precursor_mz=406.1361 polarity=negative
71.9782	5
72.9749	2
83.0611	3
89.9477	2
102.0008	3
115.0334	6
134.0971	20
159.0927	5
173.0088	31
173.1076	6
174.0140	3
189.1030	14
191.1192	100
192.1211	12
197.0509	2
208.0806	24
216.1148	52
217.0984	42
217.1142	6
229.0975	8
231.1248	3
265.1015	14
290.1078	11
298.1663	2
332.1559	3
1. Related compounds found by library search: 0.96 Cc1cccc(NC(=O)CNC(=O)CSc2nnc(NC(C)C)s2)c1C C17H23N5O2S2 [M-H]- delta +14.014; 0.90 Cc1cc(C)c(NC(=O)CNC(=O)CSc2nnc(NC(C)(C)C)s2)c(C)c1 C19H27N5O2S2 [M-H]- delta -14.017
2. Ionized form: [M-H]-
3. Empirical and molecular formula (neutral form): C18H25N5O2S2
4. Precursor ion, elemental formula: C18H24N5O2S2-
5. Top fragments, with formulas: 265.1015 C13H17N2O2S-, 217.0984 C12H13N2O2-, 191.1192 C11H15N2O-, 189.1030 C11H13N2O-, 173.1076 C11H13N2-, 159.0927 C10H11N2-, 134.0971 C9H12N-
6. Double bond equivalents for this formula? 9
7. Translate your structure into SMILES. N(C(=O)CNC(=O)CSc1nnc(NC(C)C)s1)c1c(C)cc(C)cc1C
8. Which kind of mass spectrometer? Bruker timsTOF Pro 2
9. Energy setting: 40 eV
10. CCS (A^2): 193.7
